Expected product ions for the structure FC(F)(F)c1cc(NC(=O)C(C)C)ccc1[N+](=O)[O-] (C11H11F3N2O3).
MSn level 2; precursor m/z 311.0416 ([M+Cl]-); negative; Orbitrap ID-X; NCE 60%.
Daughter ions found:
strong (>30%): 202.0111 45.9929 [NO2-] 205.0219 160.0371 [C7H5F3N-]
medium (5-30%): 182.0050 183.0113 275.0638 [C11H10F3N2O3-] 186.0162 175.0241 229.0709 [C11H10F3NO-]
weak (<5%): 154.0102 206.0059 161.9989 41.9981 [CNO-]
